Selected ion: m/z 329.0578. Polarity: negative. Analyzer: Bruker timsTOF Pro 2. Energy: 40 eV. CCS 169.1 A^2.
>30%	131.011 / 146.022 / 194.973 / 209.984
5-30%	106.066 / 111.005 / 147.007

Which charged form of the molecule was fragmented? [M-H]-. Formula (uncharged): C14H13F3N2O2S. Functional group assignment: sulfonamide, benzene ring, pyridine, aryl fluoride. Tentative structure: c1c(S(=O)(=O)NCCc2ccc(C)nc2)cc(F)c(F)c1F.
